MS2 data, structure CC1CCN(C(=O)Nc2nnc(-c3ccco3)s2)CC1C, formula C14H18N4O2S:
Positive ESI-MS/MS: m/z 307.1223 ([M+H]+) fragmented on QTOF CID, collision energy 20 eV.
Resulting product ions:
	[97.102,3] <C7H13+>
	[98.097,3] <C6H12N+>
	[114.128,24] <C7H16N+>
	[140.108,31] <C8H14NO+>
	[194.003,64] <C7H4N3O2S+>
	[307.123,100] <C14H19N4O2S+>
CCS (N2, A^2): 172.2
